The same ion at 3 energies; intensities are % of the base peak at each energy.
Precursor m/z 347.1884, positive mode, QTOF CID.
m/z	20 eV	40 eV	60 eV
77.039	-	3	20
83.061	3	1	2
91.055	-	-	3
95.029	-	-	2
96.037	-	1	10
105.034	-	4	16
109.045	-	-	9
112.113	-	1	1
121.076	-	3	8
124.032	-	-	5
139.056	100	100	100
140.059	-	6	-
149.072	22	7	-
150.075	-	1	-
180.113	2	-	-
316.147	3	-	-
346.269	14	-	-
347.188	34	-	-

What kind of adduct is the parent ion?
[M+H]+
Formula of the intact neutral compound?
C18H23FN4O2
What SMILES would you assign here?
COc1ccc(CNCC2CC(=O)N(C)C2c2nccn2C)cc1F
